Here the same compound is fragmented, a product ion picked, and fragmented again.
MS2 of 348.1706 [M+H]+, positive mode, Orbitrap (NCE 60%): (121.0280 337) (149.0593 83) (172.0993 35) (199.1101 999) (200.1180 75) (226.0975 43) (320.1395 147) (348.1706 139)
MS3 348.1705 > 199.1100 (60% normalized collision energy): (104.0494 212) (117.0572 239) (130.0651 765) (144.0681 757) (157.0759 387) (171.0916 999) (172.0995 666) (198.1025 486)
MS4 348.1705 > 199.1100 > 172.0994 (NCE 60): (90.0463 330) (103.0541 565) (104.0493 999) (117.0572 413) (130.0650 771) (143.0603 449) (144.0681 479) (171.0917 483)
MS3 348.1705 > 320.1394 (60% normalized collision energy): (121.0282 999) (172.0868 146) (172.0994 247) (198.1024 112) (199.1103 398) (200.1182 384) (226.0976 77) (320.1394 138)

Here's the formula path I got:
C21H22N3O2+ -(C9H9O2)-> C12H13N3+ -(CHN)-> C11H12N2+
C21H22N3O2+ -(C2H4)-> C19H18N3O2+
1. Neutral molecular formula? C21H21N3O2
2. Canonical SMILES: CCOc1ccc(C(=O)Nc2cccc(-c3cnc4n3CCC4)c2)cc1
